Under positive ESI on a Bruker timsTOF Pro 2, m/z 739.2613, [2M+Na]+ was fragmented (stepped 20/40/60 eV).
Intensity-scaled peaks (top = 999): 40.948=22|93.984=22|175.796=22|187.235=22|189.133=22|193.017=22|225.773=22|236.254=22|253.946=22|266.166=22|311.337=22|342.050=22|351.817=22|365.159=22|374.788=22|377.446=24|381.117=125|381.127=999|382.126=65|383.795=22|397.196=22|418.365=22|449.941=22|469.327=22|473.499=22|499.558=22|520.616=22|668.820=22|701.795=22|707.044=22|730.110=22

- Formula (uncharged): C14H17F3N6O2
- Annotated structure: n1c(COC)nn2c1CCC(NC(=O)Cn1ccc(C(F)(F)F)n1)C2
